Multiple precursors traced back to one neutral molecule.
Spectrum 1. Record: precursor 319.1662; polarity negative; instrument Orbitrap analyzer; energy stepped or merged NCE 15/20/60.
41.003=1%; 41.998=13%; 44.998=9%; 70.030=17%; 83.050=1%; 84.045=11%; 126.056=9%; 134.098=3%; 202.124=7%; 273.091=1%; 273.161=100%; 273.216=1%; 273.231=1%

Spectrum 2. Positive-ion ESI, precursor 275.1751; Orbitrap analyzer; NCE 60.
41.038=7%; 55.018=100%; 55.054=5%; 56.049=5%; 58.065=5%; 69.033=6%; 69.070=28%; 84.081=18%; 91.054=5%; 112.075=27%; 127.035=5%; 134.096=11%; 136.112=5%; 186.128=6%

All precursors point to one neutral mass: 274.1680 from 319.1662 as [M+HCOO]-, 274.1678 from 275.1751 as [M+H]+.
{"formula": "C16H22N2O2", "fragments": "from the [M+H]+ precursor, 134.096 C9H12N+, 112.075 C6H10NO+, 84.081 C5H10N+, 69.070 C5H9+, 55.018 C3H3O+", "smiles": "CCc1cc(NC(=O)C2(C)CCC(=O)NC2)ccc1C"}
